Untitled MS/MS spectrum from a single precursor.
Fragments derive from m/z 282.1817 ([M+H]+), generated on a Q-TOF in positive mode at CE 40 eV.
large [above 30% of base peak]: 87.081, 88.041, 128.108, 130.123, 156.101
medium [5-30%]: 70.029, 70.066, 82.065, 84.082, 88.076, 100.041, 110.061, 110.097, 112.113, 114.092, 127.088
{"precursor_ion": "C14H24N3O3+", "formula": "C14H23N3O3", "smiles": "CCc1noc(C)c1NC(=O)N1CCOC(C)(CC)C1"}
